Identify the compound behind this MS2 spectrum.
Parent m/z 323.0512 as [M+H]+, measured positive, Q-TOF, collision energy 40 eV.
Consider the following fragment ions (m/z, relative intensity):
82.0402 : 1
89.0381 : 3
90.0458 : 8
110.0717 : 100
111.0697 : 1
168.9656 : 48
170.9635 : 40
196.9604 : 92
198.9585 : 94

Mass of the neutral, [M+H]+ basis: 323.0512 - 1.0073 = 322.0439 Da
Elemental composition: C13H15BrN4O, +3.1 ppm, RDBE 8.
How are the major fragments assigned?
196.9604 C8H6BrO+, loss of C5H10N4
168.9656 C7H6Br+, loss of C6H10N4O
110.0717 C5H8N3+, loss of C8H8BrNO
90.0458 C7H6+, loss of C6H10BrN4O
Fragments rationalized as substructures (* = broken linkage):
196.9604 *C(=O)c1ccc(Br)cc1C
168.9656 *c1ccc(Br)cc1C
110.0717 *CCc1nncn1C
90.0458 *c1ccc(*)c(C)c1
The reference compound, Cc1cc(Br)ccc1C(=O)NCCc1nncn1C, has the formula C13H15BrN4O.
